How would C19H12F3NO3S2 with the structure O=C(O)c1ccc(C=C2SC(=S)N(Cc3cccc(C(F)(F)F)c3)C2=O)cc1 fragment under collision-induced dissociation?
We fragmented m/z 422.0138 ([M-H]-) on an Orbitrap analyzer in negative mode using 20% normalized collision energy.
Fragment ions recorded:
large, above 30% of base peak: 378.0224 | medium, 5-30%: 57.9754; 161.0066; 179.0169; 218.9812; 302.0788; 422.0120 | small, below 5%: 204.9959
